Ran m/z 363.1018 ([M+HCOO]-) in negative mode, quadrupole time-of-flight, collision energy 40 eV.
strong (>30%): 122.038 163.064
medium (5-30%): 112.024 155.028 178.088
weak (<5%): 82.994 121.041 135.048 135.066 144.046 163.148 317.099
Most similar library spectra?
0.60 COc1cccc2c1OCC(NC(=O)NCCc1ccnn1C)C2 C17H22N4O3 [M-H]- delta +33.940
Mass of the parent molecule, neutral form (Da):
318.1038
What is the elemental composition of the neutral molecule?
C16H18N2O3S
Title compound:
1-(8-methoxy-3,4-dihydro-2H-1-benzopyran-3-yl)-3-[(thiophen-2-yl)methyl]urea
SMILES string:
C(NC(=O)NC1COc2c(cccc2OC)C1)c1cccs1
